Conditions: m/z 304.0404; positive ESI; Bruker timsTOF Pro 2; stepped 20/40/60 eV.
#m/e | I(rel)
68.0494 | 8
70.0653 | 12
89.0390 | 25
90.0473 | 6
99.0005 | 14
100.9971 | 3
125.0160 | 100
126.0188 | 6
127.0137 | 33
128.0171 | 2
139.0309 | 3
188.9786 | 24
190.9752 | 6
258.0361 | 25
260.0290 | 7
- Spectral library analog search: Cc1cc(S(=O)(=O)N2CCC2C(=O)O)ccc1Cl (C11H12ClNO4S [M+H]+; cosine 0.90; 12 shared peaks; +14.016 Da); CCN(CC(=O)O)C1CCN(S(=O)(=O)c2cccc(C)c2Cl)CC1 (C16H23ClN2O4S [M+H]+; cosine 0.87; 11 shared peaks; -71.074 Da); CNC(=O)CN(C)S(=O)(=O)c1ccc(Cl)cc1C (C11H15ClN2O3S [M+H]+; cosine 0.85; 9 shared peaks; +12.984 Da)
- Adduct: [M+H]+
- Which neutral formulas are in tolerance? C12H14ClNO4S (-0.3 ppm), C10H7F6NO3 (+0.4 ppm), C10H8ClF2N5O2 (-1.1 ppm), C8H15FNO6PS (-3.5 ppm); 61 CHNOPSFCl formulas within 10 ppm
- Top-ranked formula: C12H14ClNO4S
- Fragmentation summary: 258.0361 C11H13ClNO2S+, 188.9786 C7H6ClO2S+, 125.0160 C7H6Cl+, 90.0473 C7H6+, 89.0390 C7H5+, 70.0653 C4H8N+, 68.0494 C4H6N+
- What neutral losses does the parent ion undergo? CH2O2 (formic acid (or H2O + CO)) to 258.0361
- What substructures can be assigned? carboxylic acid, sulfonamide, benzene ring, aryl chloride
- Translate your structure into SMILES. C=CCN(CC(=O)O)S(=O)(=O)c1cc(Cl)ccc1C
